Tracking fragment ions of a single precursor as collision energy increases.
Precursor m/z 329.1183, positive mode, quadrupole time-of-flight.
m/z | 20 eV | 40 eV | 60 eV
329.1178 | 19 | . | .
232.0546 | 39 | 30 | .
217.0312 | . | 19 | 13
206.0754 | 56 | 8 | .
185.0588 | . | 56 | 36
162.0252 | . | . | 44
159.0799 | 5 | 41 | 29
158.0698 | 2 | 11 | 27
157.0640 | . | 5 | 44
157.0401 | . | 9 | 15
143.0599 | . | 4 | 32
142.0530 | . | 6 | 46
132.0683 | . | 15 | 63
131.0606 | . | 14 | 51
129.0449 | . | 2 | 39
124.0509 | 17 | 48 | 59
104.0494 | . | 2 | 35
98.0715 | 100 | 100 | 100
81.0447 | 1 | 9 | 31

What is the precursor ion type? [M+H]+
Top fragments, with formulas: 232.0546 C11H10N3OS+, 217.0312 C8H5N6S+, 206.0754 C10H12N3S+, 158.0698 C9H8N3+, 143.0599 C9H7N2+, 142.0530 C9H6N2+, 124.0509 C5H6N3O+, 98.0715 C4H8N3+
Neutral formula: C15H16N6OS
Resolved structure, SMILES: CSc1cnn(-c2ccccc2)c1NC(=O)Nc1ccn(C)n1
